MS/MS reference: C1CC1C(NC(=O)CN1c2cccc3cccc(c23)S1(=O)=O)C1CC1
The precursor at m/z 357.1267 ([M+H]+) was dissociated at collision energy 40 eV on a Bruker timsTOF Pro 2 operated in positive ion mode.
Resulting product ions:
strong (>30%): 95.086 [C7H11+] 154.066 [C11H8N+] 218.028 [C11H8NO2S+]
medium (5-30%): 67.055 [C5H7+] 93.071 [C7H9+] 127.055 [C10H7+] 173.031 [C10H7NS+] 220.025
weak (<5%): 112.113 [C7H14N+] 170.061 172.022 [C10H6NS+] 201.025 [C11H7NOS+]
CCS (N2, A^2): 180.7
